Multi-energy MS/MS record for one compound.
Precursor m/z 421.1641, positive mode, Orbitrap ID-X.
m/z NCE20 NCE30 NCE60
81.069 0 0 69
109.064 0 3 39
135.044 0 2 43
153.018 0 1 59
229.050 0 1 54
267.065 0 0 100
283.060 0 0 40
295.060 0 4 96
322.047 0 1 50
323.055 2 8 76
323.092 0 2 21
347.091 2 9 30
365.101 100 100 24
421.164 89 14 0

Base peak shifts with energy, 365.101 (C21H17O6+) first, then 267.065 (C16H11O4+) at the top of the ramp.
Adduct	[M+H]+
Fragments	365.101 C21H17O6+; 347.091 C21H15O5+; 323.092 C19H15O5+; 323.055 C18H11O6+; 322.047 C18H10O6+; 295.060 C17H11O5+; 283.060 C16H11O5+; 267.065 C16H11O4+
Formula	C25H24O6
Class	Phenylpropanoids and polyketides > Flavonoids
Smiles	CC(C)=CCc1c(-c2ccc(O)c3c2OC(C)(C)C=C3)oc2cc(O)cc(O)c2c1=O
Name	Kuwanon A
